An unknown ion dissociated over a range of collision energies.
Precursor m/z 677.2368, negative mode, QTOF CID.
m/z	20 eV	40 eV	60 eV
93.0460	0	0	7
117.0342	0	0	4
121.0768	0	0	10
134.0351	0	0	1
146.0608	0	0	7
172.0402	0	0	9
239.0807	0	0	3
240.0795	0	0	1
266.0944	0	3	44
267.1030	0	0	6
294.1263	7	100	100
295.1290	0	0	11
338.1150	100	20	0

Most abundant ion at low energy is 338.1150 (C18H16N3O4-); at high energy it is 294.1263 (C17H16N3O2-).
1. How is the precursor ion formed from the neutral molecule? [2M-H]-
2. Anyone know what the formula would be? C18H17N3O4
3. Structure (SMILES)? O=C(NCc1c(C(=O)O)oc2ccccc12)c1cnn(C2CCC2)c1
